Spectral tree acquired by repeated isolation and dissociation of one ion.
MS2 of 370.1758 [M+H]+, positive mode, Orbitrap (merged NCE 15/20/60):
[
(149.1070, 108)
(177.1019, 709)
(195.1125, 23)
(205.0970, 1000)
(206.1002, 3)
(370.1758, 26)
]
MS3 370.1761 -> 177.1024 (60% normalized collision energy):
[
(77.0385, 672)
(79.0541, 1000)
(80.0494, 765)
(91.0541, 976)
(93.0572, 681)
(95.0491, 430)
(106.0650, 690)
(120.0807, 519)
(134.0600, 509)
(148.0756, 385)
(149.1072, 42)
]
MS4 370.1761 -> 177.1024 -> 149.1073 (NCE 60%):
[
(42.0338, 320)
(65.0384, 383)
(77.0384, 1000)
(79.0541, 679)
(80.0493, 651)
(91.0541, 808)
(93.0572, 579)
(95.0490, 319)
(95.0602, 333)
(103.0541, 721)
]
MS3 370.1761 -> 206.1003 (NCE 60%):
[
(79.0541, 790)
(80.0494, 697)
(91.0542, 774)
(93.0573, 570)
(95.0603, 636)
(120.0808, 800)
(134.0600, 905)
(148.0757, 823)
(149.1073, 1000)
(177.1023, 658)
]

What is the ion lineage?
C20H24N3O4+ -(C10H11NO3)-> C10H13N2O+ -(CO)-> C9H13N2+
Question: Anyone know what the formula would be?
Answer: C20H23N3O4
Question: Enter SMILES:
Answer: O=C(Cn1nc2c(cc1=O)CCCCC2)NC(Cc1ccccc1)C(=O)O
